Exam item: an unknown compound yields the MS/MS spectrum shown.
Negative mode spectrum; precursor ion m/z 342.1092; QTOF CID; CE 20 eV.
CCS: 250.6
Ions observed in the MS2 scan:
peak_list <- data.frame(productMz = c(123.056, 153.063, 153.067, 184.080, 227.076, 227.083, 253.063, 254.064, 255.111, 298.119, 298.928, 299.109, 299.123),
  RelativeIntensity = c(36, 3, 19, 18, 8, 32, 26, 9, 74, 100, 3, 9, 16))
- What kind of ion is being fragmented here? [M-H]-
- Elemental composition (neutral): C17H17N3O5
- Structure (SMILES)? CCn1nc(C(=O)NC(C(=O)O)c2ccc3c(c2)CCO3)ccc1=O
